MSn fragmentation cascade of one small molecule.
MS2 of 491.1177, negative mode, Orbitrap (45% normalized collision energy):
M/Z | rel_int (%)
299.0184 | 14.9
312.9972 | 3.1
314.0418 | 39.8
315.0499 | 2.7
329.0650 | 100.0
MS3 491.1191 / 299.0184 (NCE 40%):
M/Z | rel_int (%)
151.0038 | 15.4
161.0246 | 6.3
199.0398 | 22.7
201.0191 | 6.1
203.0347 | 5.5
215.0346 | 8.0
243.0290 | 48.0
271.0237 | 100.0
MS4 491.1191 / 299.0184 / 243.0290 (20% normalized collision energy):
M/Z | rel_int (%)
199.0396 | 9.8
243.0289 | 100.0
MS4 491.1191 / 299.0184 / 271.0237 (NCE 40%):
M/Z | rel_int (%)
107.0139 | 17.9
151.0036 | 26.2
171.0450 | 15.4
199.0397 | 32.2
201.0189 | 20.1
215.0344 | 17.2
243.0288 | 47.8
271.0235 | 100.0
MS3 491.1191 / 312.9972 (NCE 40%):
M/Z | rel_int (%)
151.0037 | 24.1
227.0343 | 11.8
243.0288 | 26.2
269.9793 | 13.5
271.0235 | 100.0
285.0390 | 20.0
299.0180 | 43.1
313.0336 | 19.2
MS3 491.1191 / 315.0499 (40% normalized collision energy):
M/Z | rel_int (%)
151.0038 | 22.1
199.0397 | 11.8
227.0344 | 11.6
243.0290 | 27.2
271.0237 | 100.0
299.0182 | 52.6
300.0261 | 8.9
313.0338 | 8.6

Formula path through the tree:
C23H23O12-, minus C7H12O5 gives C16H11O7-
adduct	[M-H]-
formula	C23H24O12
class	Flavonoids / Flavonoid glycosides
np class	Shikimates and Phenylpropanoids > Flavonoids > Flavones
smiles	COc1cc(-c2cc(=O)c3c(OC4OC(CO)C(O)C(O)C4O)cc(O)cc3o2)cc(OC)c1O
name	Tricin 5-glucoside
